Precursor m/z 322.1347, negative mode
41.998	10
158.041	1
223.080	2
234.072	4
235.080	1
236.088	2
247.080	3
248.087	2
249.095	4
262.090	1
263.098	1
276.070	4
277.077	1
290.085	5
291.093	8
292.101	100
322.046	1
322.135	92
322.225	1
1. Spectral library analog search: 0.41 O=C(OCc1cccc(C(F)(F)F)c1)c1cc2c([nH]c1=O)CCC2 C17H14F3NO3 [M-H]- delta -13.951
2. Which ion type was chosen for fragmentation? [M+Cl]-
3. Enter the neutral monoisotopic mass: 287.1653
4. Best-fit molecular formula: C11H22BN3O5
5. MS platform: Orbitrap ID-X, MSn scans merged into one pseudo-MS2
6. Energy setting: merged NCE 20/40/45/60
